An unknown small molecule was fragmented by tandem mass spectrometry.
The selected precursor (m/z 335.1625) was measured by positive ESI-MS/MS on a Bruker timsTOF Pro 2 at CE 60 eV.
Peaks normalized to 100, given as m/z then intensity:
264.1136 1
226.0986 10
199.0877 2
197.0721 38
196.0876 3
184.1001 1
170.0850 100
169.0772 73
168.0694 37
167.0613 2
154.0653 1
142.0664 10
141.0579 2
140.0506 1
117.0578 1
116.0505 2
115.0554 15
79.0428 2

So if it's [M+H]+, the molecule itself is 335.1625 - 1.0073 = 334.1552 Da.
Against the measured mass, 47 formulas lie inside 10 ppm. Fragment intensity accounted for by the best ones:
C15H19FN6O2 -0.4 ppm, 100%
C16H23N4O2P -1.9 ppm, 100%
C18H18N6O +3.0 ppm, 100%
C15H22N6OS -7.1 ppm, 100%
Equal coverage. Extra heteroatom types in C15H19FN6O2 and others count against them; C18H18N6O stands (+3.0 ppm, RDBE 13).
Fragment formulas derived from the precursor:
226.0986 C13H12N3O+, loss of C5H7N3
197.0721 C12H9N2O+, loss of C6H10N4
196.0876 C12H10N3+, loss of C6H9N3O
170.0850 C11H10N2+, loss of C7H9N4O
169.0772 C11H9N2+, loss of C7H10N4O
168.0694 C11H8N2+, loss of C7H11N4O
142.0664 C10H8N+, loss of C8H11N5O
Each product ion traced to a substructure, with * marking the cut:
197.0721 *C(=O)c1ccc(Nc2ccncc2)cc1
170.0850 *c1ccc(Nc2ccncc2)cc1
169.0772 *c1ccc(Nc2ccncc2)cc1
168.0694 *c1ccc(Nc2ccncc2)cc1
Record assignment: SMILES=Cc1nc2n(n1)CCN(C(=O)c1ccc(Nc3ccncc3)cc1)C2; formula=C18H18N6O
